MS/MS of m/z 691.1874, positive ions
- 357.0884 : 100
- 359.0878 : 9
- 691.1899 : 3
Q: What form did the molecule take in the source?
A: [2M+Na]+
Q: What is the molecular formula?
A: C16H18N2O4S
Q: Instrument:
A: Bruker timsTOF Pro 2
Q: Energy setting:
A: 20 eV
Q: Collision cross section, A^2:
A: 257.6
